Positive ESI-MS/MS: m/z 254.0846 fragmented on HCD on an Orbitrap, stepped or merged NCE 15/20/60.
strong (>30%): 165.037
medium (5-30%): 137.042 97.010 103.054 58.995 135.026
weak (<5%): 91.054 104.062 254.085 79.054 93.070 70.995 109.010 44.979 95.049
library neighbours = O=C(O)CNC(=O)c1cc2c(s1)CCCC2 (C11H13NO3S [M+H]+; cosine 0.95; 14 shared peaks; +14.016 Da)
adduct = [M+H]+
formula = C12H15NO3S
fragments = 165.037 C9H9OS+, 137.042 C8H9S+, 97.010 C5H5S+
smiles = CC(NC(=O)c1csc2c1CCCC2)C(=O)O
